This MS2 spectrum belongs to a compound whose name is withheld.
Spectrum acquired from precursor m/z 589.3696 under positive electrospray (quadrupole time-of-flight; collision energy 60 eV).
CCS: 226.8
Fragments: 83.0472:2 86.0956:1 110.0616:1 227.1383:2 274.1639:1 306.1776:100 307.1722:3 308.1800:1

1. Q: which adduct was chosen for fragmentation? [2M+Na]+
2. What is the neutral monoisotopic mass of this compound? 283.1896
3. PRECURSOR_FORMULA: C28H50N6NaO6+
4. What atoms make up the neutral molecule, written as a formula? C14H25N3O3
5. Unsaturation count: 4
6. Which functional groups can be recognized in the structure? amide; lactam; alcohol; tertiary amine
7. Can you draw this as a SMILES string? CC(C)(O)CN1CCCN(C(=O)C2CNC(=O)C2)CC1
